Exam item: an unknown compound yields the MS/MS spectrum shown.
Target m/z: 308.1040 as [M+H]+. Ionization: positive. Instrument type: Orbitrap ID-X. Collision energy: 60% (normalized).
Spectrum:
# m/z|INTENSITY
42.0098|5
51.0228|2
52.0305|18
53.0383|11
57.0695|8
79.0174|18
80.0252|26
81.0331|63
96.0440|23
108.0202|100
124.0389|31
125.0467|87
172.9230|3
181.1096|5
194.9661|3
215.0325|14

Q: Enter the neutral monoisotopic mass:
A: 307.0975
Q: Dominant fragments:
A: 125.0467 C6H7NO2+; 124.0389 C6H6NO2+; 81.0331 C5H5O+
Q: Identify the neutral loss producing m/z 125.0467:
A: C10H12ClO
Q: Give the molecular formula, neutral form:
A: C16H18ClNO3
Q: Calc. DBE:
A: 8
Q: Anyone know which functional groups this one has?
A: amide; benzene ring; furan; aryl chloride
Q: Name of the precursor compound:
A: N-(sec-butyl)-5-[(4-chlorophenoxy)methyl]-2-furamide
Q: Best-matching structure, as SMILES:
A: CCC(C)NC(=O)c1ccc(COc2ccc(Cl)cc2)o1
